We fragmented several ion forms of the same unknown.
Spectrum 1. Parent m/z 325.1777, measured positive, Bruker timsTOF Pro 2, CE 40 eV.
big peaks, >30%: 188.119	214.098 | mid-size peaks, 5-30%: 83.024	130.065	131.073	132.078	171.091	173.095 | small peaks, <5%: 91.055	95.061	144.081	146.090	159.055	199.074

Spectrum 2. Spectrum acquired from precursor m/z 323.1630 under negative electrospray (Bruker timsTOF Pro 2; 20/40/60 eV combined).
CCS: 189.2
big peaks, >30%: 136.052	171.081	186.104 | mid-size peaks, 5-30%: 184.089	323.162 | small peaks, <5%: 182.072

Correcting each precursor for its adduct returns 324.1704 from 325.1777 as [M+H]+; 324.1703 from 323.1630 as [M-H]-.
Write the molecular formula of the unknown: C17H20N6O. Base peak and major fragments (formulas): from the [M+H]+ precursor, 214.098 C12H12N3O+, 188.119 C11H14N3+, 171.091 C11H11N2+, 95.061 C5H7N2+, 91.055 C7H7+. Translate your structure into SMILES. Cc1ccccc1-c1cc(NC(=O)Nc2c(C)n[nH]c2C)n(C)n1. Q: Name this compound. 3-(3,5-dimethyl-1H-pyrazol-4-yl)-1-[1-methyl-3-(2-methylphenyl)-1H-pyrazol-5-yl]urea.
